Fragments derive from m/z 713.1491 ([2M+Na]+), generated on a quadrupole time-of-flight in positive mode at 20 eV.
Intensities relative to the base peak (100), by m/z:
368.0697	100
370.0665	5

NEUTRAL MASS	345.0802
FORMULA	C15H20ClNO4S
RDBE	6
